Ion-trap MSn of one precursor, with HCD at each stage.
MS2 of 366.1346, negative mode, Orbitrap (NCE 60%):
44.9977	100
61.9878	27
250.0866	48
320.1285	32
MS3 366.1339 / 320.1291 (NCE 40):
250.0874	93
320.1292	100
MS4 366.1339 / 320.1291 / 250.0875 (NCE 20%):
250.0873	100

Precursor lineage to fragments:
C21H20NO5-, minus CH2O2 gives C20H18NO3-, minus C4H6O gives C16H12NO2-
ADDUCT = [M+HCOO]-
FORMULA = C20H19NO3
CLASS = Organic oxygen compounds > Organooxygen compounds
SMILES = Cc1c(C(=O)c2ccccc2)oc2cc(NC(=O)C(C)C)ccc12
